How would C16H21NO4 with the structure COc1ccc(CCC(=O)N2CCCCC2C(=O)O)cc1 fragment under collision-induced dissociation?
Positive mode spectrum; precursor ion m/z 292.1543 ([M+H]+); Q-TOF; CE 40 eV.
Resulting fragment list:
S (>30%): 121.065 [C8H9O+], 84.081 [C5H10N+], 130.087 [C6H12NO2+] | W (<5%): 91.055 [C7H7+], 77.039 [C6H5+], 135.081 [C9H11O+]
